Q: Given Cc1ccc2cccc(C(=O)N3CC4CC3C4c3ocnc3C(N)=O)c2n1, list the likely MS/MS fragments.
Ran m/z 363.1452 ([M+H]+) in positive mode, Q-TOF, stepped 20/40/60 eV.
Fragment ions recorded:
strong (>30%): 170.060
medium (5-30%): 115.055 142.065 363.145
weak (<5%): 134.024
